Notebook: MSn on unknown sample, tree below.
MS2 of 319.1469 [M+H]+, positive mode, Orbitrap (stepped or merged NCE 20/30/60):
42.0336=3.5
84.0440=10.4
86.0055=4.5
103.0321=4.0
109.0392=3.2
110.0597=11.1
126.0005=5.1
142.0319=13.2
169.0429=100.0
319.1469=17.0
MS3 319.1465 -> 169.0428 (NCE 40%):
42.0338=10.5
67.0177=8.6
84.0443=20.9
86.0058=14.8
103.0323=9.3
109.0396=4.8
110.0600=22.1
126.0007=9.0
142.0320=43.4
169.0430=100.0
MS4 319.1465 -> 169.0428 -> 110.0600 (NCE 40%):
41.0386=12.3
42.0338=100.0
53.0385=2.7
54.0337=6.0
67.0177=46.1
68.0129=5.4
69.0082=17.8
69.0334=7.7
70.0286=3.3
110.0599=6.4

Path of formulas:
C17H23N2O2S+ -(C10H14O)-> C7H9N2OS+ -(CHNS)-> C6H8NO+
- Candidate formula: C17H22N2O2S
- Suggested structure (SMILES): Cc1ccc(C(C)C)c(OCCSc2nc(=O)cc(C)[nH]2)c1
